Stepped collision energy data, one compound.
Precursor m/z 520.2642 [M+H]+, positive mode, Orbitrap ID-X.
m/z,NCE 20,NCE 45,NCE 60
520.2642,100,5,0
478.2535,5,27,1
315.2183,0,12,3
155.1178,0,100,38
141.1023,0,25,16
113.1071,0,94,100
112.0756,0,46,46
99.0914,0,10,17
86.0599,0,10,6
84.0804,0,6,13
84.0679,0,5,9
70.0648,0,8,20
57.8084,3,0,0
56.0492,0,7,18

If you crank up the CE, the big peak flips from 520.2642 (C25H33F3N7O2+) to 113.1071 (C6H13N2+).
FRAGMENTS: 478.2535 C23H31F3N7O+, 315.2183 C18H27N4O+, 155.1178 C8H15N2O+, 141.1023 C7H13N2O+, 113.1071 C6H13N2+, 112.0756 C6H10NO+, 99.0914 C5H11N2+, 84.0804 C5H10N+
FORMULA: C25H32F3N7O2
CLASS: Piperidines / Phenylpiperidines
SMILES: CC(=O)N1CCN(CCOc2ccc(C3CCN(C4=Nn5c(nnc5C(F)(F)F)CC4)CC3)cc2)CC1
